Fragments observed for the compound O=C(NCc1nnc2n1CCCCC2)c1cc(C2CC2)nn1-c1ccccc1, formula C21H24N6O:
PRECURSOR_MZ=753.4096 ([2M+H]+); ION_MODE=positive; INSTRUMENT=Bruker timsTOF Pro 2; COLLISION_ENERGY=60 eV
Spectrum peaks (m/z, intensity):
# Product m/z	Abundance [%]
150.1037	16
211.0873	12
360.1830	4
377.2093	100
Ion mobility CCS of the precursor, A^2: 266.0
